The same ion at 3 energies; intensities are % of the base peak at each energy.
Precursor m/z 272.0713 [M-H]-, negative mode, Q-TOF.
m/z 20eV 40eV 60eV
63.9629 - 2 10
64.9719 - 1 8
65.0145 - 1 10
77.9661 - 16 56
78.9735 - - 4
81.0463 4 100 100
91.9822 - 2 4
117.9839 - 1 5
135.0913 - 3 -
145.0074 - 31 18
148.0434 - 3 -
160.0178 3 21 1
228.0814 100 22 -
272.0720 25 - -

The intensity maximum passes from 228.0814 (C9H14N3O2S-) at low energy to 81.0463 (C4H5N2-) at high energy.
Which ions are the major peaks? 228.0814 C9H14N3O2S-, 160.0178 C4H6N3O2S-, 145.0074 C4H5N2O2S-, 81.0463 C4H5N2-, 77.9661 NO2S-, 65.0145 C3HN2-
Candidate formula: C10H15N3O4S
Which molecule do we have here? 1-[(1-methyl-1H-pyrazol-4-yl)sulfonyl]piperidine-3-carboxylic acid
Q: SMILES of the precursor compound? Cn1cc(S(=O)(=O)N2CCCC(C(=O)O)C2)cn1
